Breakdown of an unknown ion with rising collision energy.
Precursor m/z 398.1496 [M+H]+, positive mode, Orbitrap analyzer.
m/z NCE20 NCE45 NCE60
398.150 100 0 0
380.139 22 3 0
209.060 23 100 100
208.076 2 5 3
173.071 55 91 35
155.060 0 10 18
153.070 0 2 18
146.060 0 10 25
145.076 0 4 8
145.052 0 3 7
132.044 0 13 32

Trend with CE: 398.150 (C24H20N3O3+) dominant early, 209.060 (C14H9O2+) dominant late.
Formula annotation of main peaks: 380.139 C24H18N3O2+, 209.060 C14H9O2+, 173.071 C10H9N2O+, 155.060 C10H7N2+, 153.070 C12H9+, 146.060 C9H8NO+, 132.044 C8H6NO+
Deduce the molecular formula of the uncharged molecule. C24H19N3O3
Annotated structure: Cn1nc(CNC(=O)c2ccccc2C(=O)c2ccccc2)c2ccccc2c1=O
